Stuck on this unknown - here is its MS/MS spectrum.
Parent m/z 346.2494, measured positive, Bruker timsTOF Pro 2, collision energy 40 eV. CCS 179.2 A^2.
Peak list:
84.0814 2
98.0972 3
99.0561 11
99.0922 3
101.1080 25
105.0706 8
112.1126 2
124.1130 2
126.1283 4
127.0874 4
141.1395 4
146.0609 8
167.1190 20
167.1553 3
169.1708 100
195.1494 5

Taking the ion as [M+H]+, the neutral mass is 346.2494 - 1.0073 = 345.2421 Da.
A 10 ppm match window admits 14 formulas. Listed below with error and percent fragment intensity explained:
C20H31N3O2 +1.4 ppm, 97%
C17H32FN3O3 -1.9 ppm, 89%
C13H28FN9O +5.9 ppm, 96%
Going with C20H31N3O2 here - most fragments fit it, +1.4 ppm off, RDBE 7.
Top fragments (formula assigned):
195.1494 C11H19N2O+, loss of C9H13NO
169.1708 C10H21N2+, loss of C10H11NO2
167.1190 C9H15N2O+, loss of C11H17NO
146.0609 C9H8NO+, loss of C11H24N2O
127.0874 C6H11N2O+, loss of C14H21NO
126.1283 C8H16N+, loss of C12H16N2O2
105.0706 C8H9+, loss of C12H23N3O2
101.1080 C5H13N2+, loss of C15H19NO2
99.0561 C4H7N2O+, loss of C16H25NO
Matched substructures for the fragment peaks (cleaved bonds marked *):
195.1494 *C(=O)N1CCCN(C2CCCC2)CC1
169.1708 *N1CCCN(C2CCCC2)CC1
146.0609 *Cc1ccccc1CNC(*)=O
127.0874 *C(=O)N1CCCN(*)CC1
Candidate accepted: C(NC(=O)N1CCCN(C2CCCC2)CC1)c1ccccc1COC, C20H31N3O2.
